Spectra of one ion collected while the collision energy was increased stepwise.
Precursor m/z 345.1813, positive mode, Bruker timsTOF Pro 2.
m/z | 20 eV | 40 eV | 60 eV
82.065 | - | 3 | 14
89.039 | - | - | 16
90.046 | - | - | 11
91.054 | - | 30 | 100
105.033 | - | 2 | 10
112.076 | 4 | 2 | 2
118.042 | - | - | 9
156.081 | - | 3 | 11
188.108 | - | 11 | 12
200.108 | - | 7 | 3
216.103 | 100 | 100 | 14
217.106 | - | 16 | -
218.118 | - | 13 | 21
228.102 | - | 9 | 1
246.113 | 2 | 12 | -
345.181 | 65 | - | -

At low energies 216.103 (C13H14NO2+) dominates the spectrum; 91.054 (C7H7+) does so at high energies.
Q: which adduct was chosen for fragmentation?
[M+H]+
What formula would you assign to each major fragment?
246.113 C14H16NO3+; 218.118 C13H16NO2+; 216.103 C13H14NO2+; 188.108 C12H14NO+; 156.081 C11H10N+; 91.054 C7H7+; 90.046 C7H6+; 89.039 C7H5+
Neutral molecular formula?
C19H24N2O4
SMILES:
O=C(O)C1CCN(C(=O)c2ccc(CN3CCCCC3=O)cc2)CC1
